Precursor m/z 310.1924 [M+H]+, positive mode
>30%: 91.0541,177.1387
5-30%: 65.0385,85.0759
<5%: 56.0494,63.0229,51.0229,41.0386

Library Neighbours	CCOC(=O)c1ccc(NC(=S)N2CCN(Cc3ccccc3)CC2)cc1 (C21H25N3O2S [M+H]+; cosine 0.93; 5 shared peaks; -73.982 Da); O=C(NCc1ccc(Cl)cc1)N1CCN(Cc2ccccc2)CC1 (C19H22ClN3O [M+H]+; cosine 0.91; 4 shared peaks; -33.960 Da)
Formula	C19H23N3O
Fragments	177.1387 C11H17N2+; 91.0541 C7H7+; 85.0759 C4H9N2+; 65.0385 C5H5+; 56.0494 C3H6N+
Diagnostic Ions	91.0541 = benzyl/tropylium
Smiles	Cc1cccc(NC(=O)N2CCN(Cc3ccccc3)CC2)c1
Instrument	Orbitrap ID-X, MSn scans merged into one pseudo-MS2
Collision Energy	stepped or merged NCE 15/20/40/60
